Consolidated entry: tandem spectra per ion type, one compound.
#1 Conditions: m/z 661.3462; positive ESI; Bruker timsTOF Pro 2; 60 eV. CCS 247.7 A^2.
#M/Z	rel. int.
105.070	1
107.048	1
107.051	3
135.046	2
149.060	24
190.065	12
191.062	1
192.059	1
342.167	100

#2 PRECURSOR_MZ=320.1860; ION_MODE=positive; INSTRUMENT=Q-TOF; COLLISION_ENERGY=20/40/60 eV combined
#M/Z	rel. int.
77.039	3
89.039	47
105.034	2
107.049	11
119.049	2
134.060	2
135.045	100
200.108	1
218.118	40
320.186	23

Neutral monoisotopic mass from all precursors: 319.1785 from 661.3462 as [2M+Na]+, 319.1787 from 320.1860 as [M+H]+.
Provide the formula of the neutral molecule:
C18H25NO4
Main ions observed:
from the [2M+Na]+ precursor, 342.167 C18H25NNaO4+; 149.060 C9H9O2+; 107.051 C7H7O+
Annotation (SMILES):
O=C(c1cccc(CO)c1)N1CCC(OCC2CCCO2)CC1
